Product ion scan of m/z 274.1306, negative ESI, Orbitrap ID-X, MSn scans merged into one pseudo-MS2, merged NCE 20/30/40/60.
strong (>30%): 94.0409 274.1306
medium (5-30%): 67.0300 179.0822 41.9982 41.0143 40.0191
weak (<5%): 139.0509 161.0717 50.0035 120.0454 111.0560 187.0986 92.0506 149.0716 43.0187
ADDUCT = [M-H]-
FORMULA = C13H17N5O2
PRECURSOR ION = C13H16N5O2-
SMILES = Cc1noc(C2CC(O)C(CNc3cnccn3)C2)n1
